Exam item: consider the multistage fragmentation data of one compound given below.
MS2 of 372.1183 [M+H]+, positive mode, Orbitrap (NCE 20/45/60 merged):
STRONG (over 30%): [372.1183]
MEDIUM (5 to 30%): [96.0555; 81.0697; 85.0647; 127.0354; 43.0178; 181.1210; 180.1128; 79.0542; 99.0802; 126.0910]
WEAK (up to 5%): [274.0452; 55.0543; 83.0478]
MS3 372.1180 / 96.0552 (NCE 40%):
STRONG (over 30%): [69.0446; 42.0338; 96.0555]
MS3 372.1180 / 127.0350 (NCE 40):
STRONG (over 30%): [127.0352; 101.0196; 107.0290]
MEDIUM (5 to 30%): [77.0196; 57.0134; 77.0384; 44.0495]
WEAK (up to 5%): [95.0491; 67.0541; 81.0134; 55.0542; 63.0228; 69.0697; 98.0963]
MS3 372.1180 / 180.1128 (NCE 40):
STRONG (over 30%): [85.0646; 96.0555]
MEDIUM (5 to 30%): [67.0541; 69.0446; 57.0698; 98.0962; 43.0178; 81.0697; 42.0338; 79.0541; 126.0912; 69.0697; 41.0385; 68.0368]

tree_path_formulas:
C16H20F2N3O3S+, minus C12H14F2O3S gives C4H6N3+
C16H20F2N3O3S+, minus C9H15N3O3S gives C7H5F2+
C16H20F2N3O3S+, minus C7H6F2O2S gives C9H14N3O+
State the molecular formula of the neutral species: C16H19F2N3O3S. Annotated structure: O=S(=O)(Cc1cc(F)ccc1F)Nc1cnn(CC2CCCCO2)c1.
